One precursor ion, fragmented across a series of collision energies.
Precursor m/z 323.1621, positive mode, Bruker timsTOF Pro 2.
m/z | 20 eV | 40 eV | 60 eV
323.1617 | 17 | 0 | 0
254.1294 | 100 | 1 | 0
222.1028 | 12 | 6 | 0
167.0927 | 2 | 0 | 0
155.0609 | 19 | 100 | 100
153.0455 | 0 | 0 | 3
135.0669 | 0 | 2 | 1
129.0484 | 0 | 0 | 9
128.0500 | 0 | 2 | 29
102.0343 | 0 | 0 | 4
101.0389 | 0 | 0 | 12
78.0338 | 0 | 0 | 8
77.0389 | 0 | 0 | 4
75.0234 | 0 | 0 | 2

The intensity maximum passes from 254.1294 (C15H16N3O+) at low energy to 155.0609 (C10H7N2+) at high energy.
Fragmented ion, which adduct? [M+H]+
Fragment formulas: 254.1294 C15H16N3O+, 222.1028 C14H12N3+, 155.0609 C10H7N2+, 128.0500 C9H6N+, 101.0389 C8H5+
Give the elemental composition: C17H18N6O
Assigned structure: COC1CC(c2ncn[nH]2)N(Cc2cn3ccccc3c2C#N)C1
